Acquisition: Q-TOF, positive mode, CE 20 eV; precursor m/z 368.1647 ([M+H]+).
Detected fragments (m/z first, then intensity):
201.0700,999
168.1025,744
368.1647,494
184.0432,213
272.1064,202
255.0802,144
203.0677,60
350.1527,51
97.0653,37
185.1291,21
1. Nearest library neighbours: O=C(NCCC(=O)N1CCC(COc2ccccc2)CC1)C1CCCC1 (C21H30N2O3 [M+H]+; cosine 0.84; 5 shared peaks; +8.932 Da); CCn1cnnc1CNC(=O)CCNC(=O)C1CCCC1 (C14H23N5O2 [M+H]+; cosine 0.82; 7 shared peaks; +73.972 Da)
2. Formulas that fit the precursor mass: C17H25N3O4S (+2.3 ppm), C15H22FN7OS (-4.5 ppm), C21H17N7 (+7.8 ppm), C20H19F2N5 (-9.3 ppm); 69 CHNOPSFCl formulas within 10 ppm
3. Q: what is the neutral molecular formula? C17H25N3O4S
4. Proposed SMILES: CS(=O)(=O)Nc1ccccc1CNC(=O)CCNC(=O)C1CCCC1
